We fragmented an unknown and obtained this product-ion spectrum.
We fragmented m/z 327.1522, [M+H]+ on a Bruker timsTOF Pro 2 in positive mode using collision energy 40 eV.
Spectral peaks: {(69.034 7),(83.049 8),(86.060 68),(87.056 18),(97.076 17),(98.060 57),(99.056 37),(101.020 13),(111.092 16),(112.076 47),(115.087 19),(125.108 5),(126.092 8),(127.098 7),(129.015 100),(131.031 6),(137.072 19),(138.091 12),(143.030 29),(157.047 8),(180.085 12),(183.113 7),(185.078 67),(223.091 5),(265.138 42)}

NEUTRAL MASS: 326.1442
PRECURSOR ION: C16H21F2N2O3+
FRAGMENTS: 185.078 C10H11F2O+; 129.015 C6H3F2O+; 112.076 C6H10NO+; 98.060 C5H8NO+; 86.060 C4H8NO+
FORMULA: C16H20F2N2O3
RDBE: 7
GROUPS: amide; lactam; benzene ring; aryl fluoride
SMILES: C1CN(C(=O)C(Oc2ccc(F)cc2F)C(C)C)CCNC1=O
